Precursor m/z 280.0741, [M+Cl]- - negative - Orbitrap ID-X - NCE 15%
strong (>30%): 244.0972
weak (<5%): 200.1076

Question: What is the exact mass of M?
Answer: 245.1052
Question: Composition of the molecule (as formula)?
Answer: C14H15NO3
Question: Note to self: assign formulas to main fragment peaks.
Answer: 244.0972 C14H14NO3-
Question: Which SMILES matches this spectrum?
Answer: O=C(O)c1cccc(C(=O)NC2CC=CCC2)c1
Question: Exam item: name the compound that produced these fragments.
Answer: 3-[(cyclohex-3-en-1-yl)carbamoyl]benzoic acid
